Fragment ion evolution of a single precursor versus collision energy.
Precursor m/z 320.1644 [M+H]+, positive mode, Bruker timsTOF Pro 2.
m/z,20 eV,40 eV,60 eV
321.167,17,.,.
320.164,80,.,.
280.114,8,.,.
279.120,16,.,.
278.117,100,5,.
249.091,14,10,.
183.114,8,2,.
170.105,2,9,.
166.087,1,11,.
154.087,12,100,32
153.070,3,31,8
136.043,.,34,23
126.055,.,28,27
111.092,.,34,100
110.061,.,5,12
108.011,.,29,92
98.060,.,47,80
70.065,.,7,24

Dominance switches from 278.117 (C10H20N3O4S+) to 111.092 (C6H11N2+) across the collision energy range.
{"fragments": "278.117 C10H20N3O4S+, 249.091 C9H17N2O4S+, 166.087 C9H12NO2+, 154.087 C8H12NO2+, 136.043 C4H10NO2S+, 126.055 C6H8NO2+, 111.092 C6H11N2+, 110.061 C6H8NO+", "formula": "C13H25N3O4S", "smiles": "CC(C)N(CCCNC(=O)C1CCC(=O)NC1)S(C)(=O)=O"}
